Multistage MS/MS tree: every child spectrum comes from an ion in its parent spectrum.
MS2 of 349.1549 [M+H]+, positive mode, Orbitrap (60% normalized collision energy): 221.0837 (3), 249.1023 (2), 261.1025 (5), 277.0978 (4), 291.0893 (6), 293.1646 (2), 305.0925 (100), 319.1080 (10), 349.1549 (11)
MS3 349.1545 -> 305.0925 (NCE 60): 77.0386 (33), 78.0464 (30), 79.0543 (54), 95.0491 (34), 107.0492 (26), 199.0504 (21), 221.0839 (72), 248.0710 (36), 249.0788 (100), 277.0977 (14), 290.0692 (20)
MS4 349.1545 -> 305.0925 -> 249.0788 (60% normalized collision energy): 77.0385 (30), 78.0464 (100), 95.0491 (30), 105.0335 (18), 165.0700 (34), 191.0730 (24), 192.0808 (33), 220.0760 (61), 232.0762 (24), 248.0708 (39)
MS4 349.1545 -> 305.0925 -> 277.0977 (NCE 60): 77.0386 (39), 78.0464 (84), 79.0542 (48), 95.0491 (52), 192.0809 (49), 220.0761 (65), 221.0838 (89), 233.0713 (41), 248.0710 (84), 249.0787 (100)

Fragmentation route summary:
C21H21N2O3+ -(C3H8)-> C18H13N2O3+ -(C2H2NO)-> C16H11NO2+
C21H21N2O3+ -(C3H8)-> C18H13N2O3+ -(CO)-> C17H13N2O2+
FORMULA: C21H20N2O3
SMILES: c1(N(CC)CC)ccc2cc(-c3nc4cc(C)ccc4o3)c(=O)oc2c1
